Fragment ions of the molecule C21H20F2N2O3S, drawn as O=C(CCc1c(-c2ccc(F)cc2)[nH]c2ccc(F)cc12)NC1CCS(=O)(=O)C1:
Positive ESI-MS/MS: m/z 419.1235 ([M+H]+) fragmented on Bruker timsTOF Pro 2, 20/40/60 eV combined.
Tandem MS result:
• 242.0779		1000 C15H10F2N+
• 419.1241		108 C21H21F2N2O3S+
• 215.0666		94
• 222.0717		82 C15H9FN+
• 284.0881		50 C17H12F2NO+
• 214.0595		40
• 241.0696		35
• 240.0617		24 C15H8F2N+
Ion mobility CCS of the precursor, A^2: 186.4
